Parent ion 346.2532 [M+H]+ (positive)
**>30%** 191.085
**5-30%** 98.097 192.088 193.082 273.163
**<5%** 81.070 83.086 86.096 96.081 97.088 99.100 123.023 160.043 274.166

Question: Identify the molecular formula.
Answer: C17H35N3O2S
Question: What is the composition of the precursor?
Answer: C17H36N3O2S+
Question: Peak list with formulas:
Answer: 273.163 C13H25N2O2S+; 98.097 C6H12N+
Question: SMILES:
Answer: CCN(CC)CC1CCN(S(=O)(=O)N(C)C2CCCCC2)CC1
Question: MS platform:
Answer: Bruker timsTOF Pro 2
Question: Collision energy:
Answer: 40 eV
Question: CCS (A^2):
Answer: 182.6
